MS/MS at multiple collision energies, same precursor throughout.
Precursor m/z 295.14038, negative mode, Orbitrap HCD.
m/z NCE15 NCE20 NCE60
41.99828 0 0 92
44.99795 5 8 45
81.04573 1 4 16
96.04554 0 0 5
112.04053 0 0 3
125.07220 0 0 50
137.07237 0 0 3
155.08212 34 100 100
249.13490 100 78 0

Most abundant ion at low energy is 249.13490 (C12H17N4O2-); at high energy it is 155.08212 (C7H11N2O2-).
{"adduct": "[M+HCOO]-", "fragments": "249.13490 C12H17N4O2-; 155.08212 C7H11N2O2-; 125.07220 C6H9N2O-; 81.04573 C4H5N2-; 41.99828 CNO-", "formula": "C12H18N4O2", "smiles": "Cc1[nH]cnc1CNC(=O)C12CNCC1COC2", "name": "rac-(3aR,6aR)-N-[(5-methyl-1H-imidazol-4-yl)methyl]-hexahydro-1H-furo[3,4-c]pyrrole-3a-carboxamide"}
